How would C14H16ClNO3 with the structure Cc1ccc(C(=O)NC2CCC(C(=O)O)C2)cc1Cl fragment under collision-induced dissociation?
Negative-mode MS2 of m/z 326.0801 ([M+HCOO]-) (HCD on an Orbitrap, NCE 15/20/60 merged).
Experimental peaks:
dominant: 280.0737 [C14H15ClNO3-]
intermediate: 41.9981 [CNO-],168.0216 [C8H7ClNO-]
minor: 44.9977 [CHO2-],111.0448 [C6H7O2-]
